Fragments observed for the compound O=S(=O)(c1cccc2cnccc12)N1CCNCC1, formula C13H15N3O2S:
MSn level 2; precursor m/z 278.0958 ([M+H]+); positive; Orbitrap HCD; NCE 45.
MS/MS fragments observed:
[
mz[85.076] = 100
mz[86.084] = 39
mz[44.049] = 21
mz[57.057] = 12
mz[146.060] = 9
mz[130.065] = 6
mz[56.049] = 4
mz[129.057] = 3
mz[194.027] = 2
]
